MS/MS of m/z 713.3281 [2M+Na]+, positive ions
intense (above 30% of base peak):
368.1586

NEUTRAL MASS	345.1689
FORMULA	C18H23N3O4
FRAGMENTS	368.1586 C18H23N3NaO4+
GROUPS	amide; lactam; benzene ring
SMILES	CC1(C(=O)NC2CC(=O)N(CCOc3ccccc3)C2)CCNC1=O
INSTRUMENT	Bruker timsTOF Pro 2
COLLISION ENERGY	40 eV
CCS	255.0
